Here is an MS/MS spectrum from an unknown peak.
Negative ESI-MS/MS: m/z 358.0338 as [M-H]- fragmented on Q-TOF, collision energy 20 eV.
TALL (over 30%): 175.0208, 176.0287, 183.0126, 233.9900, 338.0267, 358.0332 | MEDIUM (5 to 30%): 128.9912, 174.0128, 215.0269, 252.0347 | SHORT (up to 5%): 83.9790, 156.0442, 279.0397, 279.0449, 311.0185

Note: [M-H]- assumed; M = 358.0338 + 1.0073 = 359.0411 Da.
Elemental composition C16H11ClFN5S (+0.8 ppm, RDBE 13), picked from 132 formulas within 10 ppm.
Candidate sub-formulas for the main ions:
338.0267 C16H9ClN5S-, loss of hydrogen fluoride (FH)
215.0269 C9H5N5S-, loss of C7H5ClF
128.9912 C6H3ClF-, loss of C10H7N5S
Identified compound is N-[(2-chloro-6-fluorophenyl)methyl]-6-(pyridin-3-yl)imidazo[2,1-b][1,3,4]thiadiazol-2-amine; C16H11ClFN5S; c1(F)cccc(Cl)c1CNc1nn2cc(-c3cccnc3)nc2s1
